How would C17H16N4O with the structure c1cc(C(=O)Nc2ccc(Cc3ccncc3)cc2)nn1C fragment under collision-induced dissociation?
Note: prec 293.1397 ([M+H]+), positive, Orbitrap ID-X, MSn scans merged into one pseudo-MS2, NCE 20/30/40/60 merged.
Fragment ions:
52.0181 (5), 54.0338 (28), 109.0395 (100), 146.0963 (2), 167.0730 (2), 169.0887 (4), 183.0918 (2), 184.0996 (6), 211.0867 (13), 293.1398 (30)
